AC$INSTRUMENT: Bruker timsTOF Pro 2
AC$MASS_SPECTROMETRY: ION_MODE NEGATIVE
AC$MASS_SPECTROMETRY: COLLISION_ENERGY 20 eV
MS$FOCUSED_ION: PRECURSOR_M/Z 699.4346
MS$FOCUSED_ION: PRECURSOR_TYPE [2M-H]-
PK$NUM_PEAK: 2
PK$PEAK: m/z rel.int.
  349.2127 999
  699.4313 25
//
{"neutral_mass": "350.2206", "formula": "C19H30N2O4", "fragments": "349.2127 C19H29N2O4-"}
